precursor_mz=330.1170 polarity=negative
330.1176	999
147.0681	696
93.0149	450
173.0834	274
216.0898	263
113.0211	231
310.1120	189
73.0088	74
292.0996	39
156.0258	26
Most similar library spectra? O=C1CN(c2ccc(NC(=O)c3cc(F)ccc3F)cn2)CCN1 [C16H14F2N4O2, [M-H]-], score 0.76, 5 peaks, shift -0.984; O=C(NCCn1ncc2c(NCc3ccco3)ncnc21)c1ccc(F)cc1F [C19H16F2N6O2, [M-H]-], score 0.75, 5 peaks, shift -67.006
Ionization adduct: [M-H]-
Give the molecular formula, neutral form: C16H15F2N5O
What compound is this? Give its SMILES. Cc1nnc(NCCNC(=O)c2ccc(F)cc2F)c(C#N)c1C
Instrument: Bruker timsTOF Pro 2
Which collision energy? 20/40/60 eV combined
Collision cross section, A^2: 176.3
